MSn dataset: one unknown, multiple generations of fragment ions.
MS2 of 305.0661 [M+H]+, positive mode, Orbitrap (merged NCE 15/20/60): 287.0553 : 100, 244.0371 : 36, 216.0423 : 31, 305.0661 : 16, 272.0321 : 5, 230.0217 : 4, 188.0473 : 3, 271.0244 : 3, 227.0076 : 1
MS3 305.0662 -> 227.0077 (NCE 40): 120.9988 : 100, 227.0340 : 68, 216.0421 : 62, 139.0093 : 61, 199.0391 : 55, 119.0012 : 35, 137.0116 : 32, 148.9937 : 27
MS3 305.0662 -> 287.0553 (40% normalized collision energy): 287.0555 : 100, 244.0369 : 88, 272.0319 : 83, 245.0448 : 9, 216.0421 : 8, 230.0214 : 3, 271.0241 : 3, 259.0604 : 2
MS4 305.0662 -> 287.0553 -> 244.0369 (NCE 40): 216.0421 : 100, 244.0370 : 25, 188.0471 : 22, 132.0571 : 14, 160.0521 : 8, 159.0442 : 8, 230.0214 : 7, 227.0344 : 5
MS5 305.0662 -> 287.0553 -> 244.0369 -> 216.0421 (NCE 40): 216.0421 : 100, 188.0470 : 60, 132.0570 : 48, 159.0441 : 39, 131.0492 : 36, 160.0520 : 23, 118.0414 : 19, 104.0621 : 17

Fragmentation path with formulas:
C15H13O7+ -(H2O)-> C15H11O6+ -(C2H3O)-> C13H8O5+ -(CO)-> C12H8O4+
Identify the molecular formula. C15H12O7. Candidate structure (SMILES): COc1cc2oc3c(c(=O)c2c(C(=O)O)c1O)COC(C)=C3.
